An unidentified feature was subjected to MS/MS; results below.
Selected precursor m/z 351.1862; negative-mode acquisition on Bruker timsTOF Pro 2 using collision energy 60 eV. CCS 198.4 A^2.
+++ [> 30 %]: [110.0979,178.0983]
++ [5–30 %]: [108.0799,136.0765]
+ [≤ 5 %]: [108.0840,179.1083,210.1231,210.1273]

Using [M-H]-, the arithmetic 351.1862 + 1.0073 gives 352.1935 Da for M.
Accurate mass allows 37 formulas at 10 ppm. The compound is C17H28N4O2S (+0.5 ppm, 6 rings plus double bonds).
Fragments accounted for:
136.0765 C8H10NO-, loss of C9H17N3OS
110.0979 C7H12N-, loss of C10H15N3O2S
108.0799 C7H10N-, loss of C10H17N3O2S
Substructure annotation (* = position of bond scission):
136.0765 *CCN(C(*)=O)C1CCCC1
110.0979 *CCN(*)C1CCCC1
108.0799 *CCN(*)C1CCCC1
Best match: COCCN(C(=O)Nc1nnc(C2CCCCC2)s1)C1CCCC1 [C17H28N4O2S]
